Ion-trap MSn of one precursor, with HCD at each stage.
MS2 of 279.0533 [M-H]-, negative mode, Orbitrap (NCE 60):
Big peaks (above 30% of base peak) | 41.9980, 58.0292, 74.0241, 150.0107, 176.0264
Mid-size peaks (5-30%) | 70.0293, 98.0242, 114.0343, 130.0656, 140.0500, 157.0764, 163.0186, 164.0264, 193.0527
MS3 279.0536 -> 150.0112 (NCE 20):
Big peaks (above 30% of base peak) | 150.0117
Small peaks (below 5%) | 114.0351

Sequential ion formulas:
C13H12ClN2O3- -(C5H7NO3)-> C8H5ClN-
Molecular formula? C13H13ClN2O3. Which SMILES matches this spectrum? CC(=O)NC(Cc1c[nH]c2c(Cl)cccc12)C(=O)O.
